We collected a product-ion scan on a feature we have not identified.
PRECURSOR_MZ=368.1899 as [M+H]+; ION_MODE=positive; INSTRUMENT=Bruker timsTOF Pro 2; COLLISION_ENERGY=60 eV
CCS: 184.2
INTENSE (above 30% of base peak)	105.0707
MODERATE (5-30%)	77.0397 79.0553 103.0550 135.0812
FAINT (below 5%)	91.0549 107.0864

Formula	C19H29NO4S
Smiles	COc1ccc(C)cc1CS(=O)(=O)CC(=O)N(C)C1CCCCC1C
